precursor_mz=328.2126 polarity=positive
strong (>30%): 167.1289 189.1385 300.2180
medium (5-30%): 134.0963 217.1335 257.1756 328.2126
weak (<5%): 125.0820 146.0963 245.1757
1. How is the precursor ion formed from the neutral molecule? [M+H]+
2. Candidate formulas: C18H25N5O (-1.8 ppm), C17H29NO5 (+2.3 ppm), C12H30ClN5O3 (+4.9 ppm); 9 CHNOPSFCl formulas within 5 ppm
3. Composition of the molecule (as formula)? C18H25N5O
4. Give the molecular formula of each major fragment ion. 300.2180 C17H26N5+, 189.1385 C12H17N2+, 167.1289 C8H15N4+
5. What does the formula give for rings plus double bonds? 9
6. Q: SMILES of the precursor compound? CC(C)n1ncnc1CN1CCCNC(=O)C1Cc1ccccc1
7. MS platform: Orbitrap ID-X
8. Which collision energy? 20% (normalized)
